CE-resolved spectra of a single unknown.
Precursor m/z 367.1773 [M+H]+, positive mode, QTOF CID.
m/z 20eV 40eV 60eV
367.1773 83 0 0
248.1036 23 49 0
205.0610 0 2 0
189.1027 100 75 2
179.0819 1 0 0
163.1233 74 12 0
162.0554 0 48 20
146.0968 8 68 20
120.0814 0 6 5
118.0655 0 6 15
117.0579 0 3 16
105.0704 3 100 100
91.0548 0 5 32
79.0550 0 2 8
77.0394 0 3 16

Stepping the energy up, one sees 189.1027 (C11H13N2O+) lose its lead to 105.0704 (C8H9+).
fragments: 248.1036 C12H14N3O3+; 189.1027 C11H13N2O+; 163.1233 C10H15N2+; 162.0554 C9H8NO2+; 146.0968 C10H12N+; 118.0655 C8H8N+; 117.0579 C8H7N+; 105.0704 C8H9+
formula: C20H22N4O3
smiles: c12ccccc1oc(=O)n2CCNC(=O)NCCN1Cc2ccccc2C1
